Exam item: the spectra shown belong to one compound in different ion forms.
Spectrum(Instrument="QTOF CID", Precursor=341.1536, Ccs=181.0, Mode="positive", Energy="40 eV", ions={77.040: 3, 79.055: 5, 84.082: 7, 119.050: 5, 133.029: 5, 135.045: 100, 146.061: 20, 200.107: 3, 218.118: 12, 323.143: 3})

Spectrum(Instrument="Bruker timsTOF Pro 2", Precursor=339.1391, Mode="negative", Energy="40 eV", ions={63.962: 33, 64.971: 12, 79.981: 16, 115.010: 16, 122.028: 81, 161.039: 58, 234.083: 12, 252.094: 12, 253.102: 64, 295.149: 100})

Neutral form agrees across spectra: 340.1463 from 341.1536 as [M+H]+, 340.1464 from 339.1391 as [M-H]-.
1. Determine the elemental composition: C16H24N2O4S
2. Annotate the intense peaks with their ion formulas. from the [M-H]- precursor, 295.149 C15H23N2O2S-, 253.102 C12H17N2O2S-, 122.028 C3H8NO2S-, 115.010 C4H5NOS-, 63.962 O2S-
3. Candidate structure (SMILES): O=C(O)c1ccccc1CN1CCC(NS(=O)(=O)CCC)CC1
4. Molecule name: 2-{[4-(propane-1-sulfonamido)piperidin-1-yl]methyl}benzoic acid
